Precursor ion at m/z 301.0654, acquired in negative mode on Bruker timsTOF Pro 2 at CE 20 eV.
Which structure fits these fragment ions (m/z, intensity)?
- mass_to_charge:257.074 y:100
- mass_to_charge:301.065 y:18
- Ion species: [M-H]-
- Monoisotopic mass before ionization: 302.0725
- Formulas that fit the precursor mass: C15H14N2O3S (+0.5 ppm), C10H17F2O6P (-1.3 ppm), C15H11FN2O4 (+7.9 ppm); 60 CHNOPSFCl formulas within 10 ppm
- Give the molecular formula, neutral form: C15H14N2O3S
- Proposed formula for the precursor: C15H13N2O3S-
- Name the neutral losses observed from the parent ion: CO2 (carbon dioxide) to 257.074
- Identify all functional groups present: carboxylic acid, amide, benzene ring, thiazole
- Identify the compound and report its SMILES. O=C(O)c1ccc(C(=O)NC(c2nccs2)C2CC2)cc1
